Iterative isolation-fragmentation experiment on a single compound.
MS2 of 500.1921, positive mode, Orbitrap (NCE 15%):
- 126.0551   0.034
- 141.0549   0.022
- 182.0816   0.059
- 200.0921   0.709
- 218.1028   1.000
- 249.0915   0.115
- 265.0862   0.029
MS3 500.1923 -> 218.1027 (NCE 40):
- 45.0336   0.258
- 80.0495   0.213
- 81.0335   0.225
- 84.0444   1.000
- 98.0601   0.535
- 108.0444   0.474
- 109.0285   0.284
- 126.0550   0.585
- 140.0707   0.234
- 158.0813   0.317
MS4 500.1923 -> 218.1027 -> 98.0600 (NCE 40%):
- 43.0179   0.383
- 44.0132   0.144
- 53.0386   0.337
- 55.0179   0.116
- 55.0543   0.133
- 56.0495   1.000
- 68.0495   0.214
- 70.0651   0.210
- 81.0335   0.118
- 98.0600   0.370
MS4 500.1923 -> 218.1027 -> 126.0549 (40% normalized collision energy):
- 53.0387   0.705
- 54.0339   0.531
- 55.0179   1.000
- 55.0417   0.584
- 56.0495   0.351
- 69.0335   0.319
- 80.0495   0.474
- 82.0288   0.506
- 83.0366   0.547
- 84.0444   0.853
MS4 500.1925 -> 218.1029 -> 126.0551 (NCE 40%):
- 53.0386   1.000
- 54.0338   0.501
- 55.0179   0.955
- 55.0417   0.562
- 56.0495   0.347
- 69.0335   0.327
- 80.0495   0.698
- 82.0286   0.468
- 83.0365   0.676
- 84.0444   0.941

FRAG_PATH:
C26H30NO9+ -(C17H14O4)-> C9H16NO5+ -(C4H8O4)-> C5H8NO+
C26H30NO9+ -(C17H14O4)-> C9H16NO5+ -(C3H8O3)-> C6H8NO2+
C26H30NO9+ -(C17H14O4)-> C9H16NO5+ -(C3H8O3)-> C6H8NO2+
Ionized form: [M+H]+. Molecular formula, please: C26H29NO9. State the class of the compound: Organic oxygen compounds > Organooxygen compounds > Carbohydrates and carbohydrate conjugates. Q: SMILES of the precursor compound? COCC1OC(OC2OC(=O)C(C(O)c3ccccc3)=C2c2ccccc2)C(NC(C)=O)C(O)C1O.
